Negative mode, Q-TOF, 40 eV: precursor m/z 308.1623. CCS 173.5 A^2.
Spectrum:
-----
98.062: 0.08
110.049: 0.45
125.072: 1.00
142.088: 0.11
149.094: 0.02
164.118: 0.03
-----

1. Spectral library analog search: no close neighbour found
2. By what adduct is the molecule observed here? [M-H]-
3. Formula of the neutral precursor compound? C15H23N3O4
4. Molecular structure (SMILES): C1CC1N(CC(C)C(=O)O)C(=O)COc1c(C)nn(C)c1C
5. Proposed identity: 3-{N-cyclopropyl-2-[(1,3,5-trimethyl-1H-pyrazol-4-yl)oxy]acetamido}-2-methylpropanoic acid
